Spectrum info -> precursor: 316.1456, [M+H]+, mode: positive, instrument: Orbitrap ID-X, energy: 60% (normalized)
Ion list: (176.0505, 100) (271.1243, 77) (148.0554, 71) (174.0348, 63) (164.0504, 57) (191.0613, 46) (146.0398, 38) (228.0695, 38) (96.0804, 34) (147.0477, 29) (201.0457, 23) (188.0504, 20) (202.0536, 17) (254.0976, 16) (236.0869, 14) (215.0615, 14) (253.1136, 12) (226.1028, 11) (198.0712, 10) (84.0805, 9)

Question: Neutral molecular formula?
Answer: C17H18FN3O2
Question: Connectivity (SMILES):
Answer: NC(=O)C1(NC(=O)c2cnc3ccc(F)cc3c2)CCCCC1
